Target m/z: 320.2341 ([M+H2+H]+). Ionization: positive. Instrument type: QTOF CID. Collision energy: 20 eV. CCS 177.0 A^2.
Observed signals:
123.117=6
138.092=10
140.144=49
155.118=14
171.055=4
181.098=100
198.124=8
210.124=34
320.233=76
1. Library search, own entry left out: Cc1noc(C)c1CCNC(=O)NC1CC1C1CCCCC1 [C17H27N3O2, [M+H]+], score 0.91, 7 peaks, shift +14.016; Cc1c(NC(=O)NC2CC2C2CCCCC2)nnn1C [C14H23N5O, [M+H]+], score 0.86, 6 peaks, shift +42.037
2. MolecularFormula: C18H27N3O2
3. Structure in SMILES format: Cc1ccccc1OCCCN1CCCC(N2CCNC2=O)C1
